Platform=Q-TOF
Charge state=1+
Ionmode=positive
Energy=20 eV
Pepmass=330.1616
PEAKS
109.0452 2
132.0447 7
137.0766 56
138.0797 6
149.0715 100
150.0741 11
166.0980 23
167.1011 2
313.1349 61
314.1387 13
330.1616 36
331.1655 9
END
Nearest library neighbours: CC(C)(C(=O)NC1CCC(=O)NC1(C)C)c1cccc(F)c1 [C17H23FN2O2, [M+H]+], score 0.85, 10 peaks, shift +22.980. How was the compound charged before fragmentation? [M+H]+. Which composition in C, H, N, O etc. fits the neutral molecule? C18H20FN3O2. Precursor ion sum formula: C18H21FN3O2+. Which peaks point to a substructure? 109.0452 = fluorobenzyl. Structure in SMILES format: CC(C)(C(=O)NCc1cccc(NC(N)=O)c1)c1ccccc1F.
